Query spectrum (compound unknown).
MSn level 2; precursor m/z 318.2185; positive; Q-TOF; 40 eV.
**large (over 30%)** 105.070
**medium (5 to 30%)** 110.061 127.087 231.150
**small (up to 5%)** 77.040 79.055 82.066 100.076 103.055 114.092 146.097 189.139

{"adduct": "[M+H]+", "neutral_mass": "317.2103", "fragments": "231.150 C14H19N2O+, 110.061 C6H8NO+, 105.070 C8H9+", "neutral_losses": "C4H9NO (morpholine) to 231.150", "formula": "C18H27N3O2", "groups": "lactam, secondary amine, tertiary amine, benzene ring, morpholine", "smiles": "Cc1ccccc1CNC1CC(=O)N(CCN2CCOCC2)C1"}
